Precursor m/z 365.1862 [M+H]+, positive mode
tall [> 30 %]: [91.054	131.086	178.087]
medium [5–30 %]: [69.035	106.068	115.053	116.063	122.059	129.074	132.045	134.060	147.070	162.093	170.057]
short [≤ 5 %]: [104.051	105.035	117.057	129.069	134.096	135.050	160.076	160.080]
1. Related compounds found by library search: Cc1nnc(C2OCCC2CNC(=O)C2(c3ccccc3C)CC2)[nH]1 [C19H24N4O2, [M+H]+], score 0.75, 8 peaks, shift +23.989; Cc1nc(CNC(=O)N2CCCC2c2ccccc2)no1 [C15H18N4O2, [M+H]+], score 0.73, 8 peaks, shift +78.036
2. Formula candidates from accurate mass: C22H24N2O3 (+0.6 ppm), C17H24F4N2O2 (+4.2 ppm), C17H22F2N6O (-9.3 ppm); 60 CHNOPSFCl formulas within 10 ppm
3. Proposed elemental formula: C22H24N2O3
4. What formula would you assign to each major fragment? 178.087 C10H12NO2+; 134.060 C8H8NO+; 131.086 C10H11+; 122.059 C7H8NO+; 116.063 C9H8+; 115.053 C9H7+; 91.054 C7H7+; 69.035 C4H5O+
5. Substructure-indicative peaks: 91.054 = benzyl/tropylium
6. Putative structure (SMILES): O=C(COc1cccc(N2CCCC2=O)c1)NC1CCCc2ccccc21
7. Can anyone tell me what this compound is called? 2-[3-(2-oxopyrrolidin-1-yl)phenoxy]-N-(1,2,3,4-tetrahydronaphthalen-1-yl)acetamide
8. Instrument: Bruker timsTOF Pro 2
9. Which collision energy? 60 eV
